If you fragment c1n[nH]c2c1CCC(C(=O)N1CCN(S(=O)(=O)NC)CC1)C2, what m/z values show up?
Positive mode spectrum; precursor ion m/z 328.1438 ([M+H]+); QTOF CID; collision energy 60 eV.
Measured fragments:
strong (>30%): 94.066 [C6H8N+] 121.077 [C7H9N2+]
medium (5-30%): 77.039 80.050 [C5H6N+] 81.046 [C4H5N2+] 81.057 [C5H7N+] 87.092 [C4H11N2+] 104.050 [C7H6N+] 106.053 [C6H6N2+]
weak (<5%): 67.055 [C5H7+] 93.058 [C6H7N+] 119.062 [C7H7N2+]
CCS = 165.3
